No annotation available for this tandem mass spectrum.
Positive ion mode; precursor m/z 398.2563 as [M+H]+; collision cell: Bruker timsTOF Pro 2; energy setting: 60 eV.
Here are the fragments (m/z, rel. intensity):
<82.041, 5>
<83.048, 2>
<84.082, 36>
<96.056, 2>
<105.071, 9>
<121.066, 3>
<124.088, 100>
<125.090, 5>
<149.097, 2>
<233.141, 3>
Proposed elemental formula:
C22H31N5O2
Annotated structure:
CCOc1cc(C)ccc1CNC(=O)N1CCCCC1c1nnc2n1CCCC2
